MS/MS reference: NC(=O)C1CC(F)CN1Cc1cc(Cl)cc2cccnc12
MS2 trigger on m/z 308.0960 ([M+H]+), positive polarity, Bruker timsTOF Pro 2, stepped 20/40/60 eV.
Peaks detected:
ABUNDANT (>30%): 141.0577	176.0267 [C10H7ClN+]	308.0970 [C15H16ClFN3O+]. LESS ABUNDANT (5-30%): 243.0689 [C14H12ClN2+]	263.0751 [C14H13ClFN2+]. LOW ABUNDANCE (<5%): 114.0467	140.0499 [C10H6N+].
